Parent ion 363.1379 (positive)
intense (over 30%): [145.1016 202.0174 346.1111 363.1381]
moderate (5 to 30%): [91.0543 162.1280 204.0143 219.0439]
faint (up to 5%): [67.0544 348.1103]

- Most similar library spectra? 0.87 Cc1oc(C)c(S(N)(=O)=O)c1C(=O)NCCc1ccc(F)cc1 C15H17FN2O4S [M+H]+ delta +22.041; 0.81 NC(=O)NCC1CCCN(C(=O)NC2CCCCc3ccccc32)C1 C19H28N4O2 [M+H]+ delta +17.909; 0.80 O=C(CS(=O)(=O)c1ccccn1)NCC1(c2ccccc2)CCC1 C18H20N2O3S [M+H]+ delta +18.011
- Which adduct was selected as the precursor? [M+H]+
- What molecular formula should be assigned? C18H22N2O4S
- Suggested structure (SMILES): c1cccc(C2(CNC(=O)c3c(C)oc(C)c3S(N)(=O)=O)CCC2)c1
- Which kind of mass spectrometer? Bruker timsTOF Pro 2
- CE: 20 eV
- CCS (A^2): 181.5
